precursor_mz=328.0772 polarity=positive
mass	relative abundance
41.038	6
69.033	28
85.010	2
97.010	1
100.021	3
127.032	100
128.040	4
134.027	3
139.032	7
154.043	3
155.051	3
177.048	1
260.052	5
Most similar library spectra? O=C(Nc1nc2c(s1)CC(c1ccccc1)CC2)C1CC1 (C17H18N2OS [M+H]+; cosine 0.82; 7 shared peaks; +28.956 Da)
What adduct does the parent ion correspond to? [M+H]+
Give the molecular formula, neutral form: C13H17N3O3S2
Compound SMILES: O=C(Nc1nc2c(s1)CN(S(=O)(=O)C1CC1)CC2)C1CC1
Chemical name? N-[5-(cyclopropanesulfonyl)-4H,5H,6H,7H-[1,3]thiazolo[5,4-c]pyridin-2-yl]cyclopropanecarboxamide
Instrument: Orbitrap ID-X
Which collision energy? 60% (normalized)
